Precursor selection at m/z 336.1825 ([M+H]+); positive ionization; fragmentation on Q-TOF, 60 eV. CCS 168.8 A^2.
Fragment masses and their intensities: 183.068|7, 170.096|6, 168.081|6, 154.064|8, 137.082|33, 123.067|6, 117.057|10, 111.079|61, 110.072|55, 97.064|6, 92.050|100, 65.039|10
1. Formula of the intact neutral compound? C19H21N5O
2. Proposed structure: Cc1nnc2n1CCN(Cc1ccc(OCc3ccccn3)cc1)C2
